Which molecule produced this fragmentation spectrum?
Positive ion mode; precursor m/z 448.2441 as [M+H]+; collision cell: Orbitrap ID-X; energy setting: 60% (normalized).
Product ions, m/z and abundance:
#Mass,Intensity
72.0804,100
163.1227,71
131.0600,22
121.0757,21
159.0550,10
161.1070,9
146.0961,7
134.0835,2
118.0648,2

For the [M+H]+ case the neutral comes to 448.2441 - 1.0073 = 447.2368 Da.
Searched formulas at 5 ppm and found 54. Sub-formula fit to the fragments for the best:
C23H33N3O6 -0.3 ppm, 100%
C19H29F4N7O -0.3 ppm, 100%
C21H33ClF3N5 -1.9 ppm, 100%
C24H37N3OS2 -2.2 ppm, 100%
C24H29N7O2 -3.2 ppm, 100%
Peak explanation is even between C24H29N7O2 and C23H33N3O6. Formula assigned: C24H29N7O2 (-3.2 ppm, RDBE 14).
Fragment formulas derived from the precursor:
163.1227 C10H15N2+, loss of C14H15N5O2
161.1070 C10H13N2+, loss of C14H17N5O2
159.0550 C9H7N2O+, loss of C15H23N5O
146.0961 C10H12N+, loss of C14H18N6O2
131.0600 C8H7N2+, loss of C16H23N5O2
121.0757 C7H9N2+, loss of C17H21N5O2
72.0804 C4H10N+, loss of C20H20N6O2
Matched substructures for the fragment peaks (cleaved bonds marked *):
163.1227 *Nc1cccc(N2CCCC2)c1
161.1070 *Nc1cccc(N2CCCC2)c1
146.0961 *c1cccc(N2CCCC2)c1
72.0804 *N1CCCC1
ID: N1(c2cccc(NC(=O)C(CCC)NC(=O)Cc3ccc(-n4cnnn4)cc3)c2)CCCC1  FORMULA: C24H29N7O2
